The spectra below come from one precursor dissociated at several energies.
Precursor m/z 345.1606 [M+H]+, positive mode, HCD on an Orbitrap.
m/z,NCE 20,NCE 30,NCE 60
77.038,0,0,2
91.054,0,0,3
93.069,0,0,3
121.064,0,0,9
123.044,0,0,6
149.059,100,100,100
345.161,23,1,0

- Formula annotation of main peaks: 149.059 C9H9O2+
- Based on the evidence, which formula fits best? C19H21FN2O3
- Molecular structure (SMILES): Fc1ccc(OCC2CCN(Cc3ccc4c(c3)OCCO4)C2)nc1
- Name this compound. 2-({1-[(2,3-dihydro-1,4-benzodioxin-6-yl)methyl]pyrrolidin-3-yl}methoxy)-5-fluoropyridine
